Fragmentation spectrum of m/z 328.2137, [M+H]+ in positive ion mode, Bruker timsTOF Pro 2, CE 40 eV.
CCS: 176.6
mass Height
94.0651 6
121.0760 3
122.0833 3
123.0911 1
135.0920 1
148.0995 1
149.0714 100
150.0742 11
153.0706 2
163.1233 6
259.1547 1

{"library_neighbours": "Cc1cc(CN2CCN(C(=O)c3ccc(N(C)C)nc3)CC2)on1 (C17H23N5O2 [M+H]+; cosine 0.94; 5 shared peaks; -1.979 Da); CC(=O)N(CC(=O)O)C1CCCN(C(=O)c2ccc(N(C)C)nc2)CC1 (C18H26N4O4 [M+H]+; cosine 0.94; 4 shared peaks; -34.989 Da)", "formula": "C18H25N5O", "fragments": "163.1233 C10H15N2+, 149.0714 C8H9N2O+, 94.0651 C6H8N+", "smiles": "Cc1nn(C)c(C)c1C1CCCN1C(=O)c1ccc(N(C)C)nc1"}
